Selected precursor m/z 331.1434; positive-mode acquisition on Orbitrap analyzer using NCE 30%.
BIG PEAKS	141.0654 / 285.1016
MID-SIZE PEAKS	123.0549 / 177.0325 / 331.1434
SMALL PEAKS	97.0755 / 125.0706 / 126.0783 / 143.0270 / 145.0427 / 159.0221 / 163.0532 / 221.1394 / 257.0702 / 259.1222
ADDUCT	[M+H]+
NEUTRAL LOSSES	C2H6O (ethanol) to 285.1016
FORMULA	C13H22N4O4S
SMILES	CCOC(=O)N1CCCN(S(=O)(=O)c2cn(C)c(C)n2)CC1
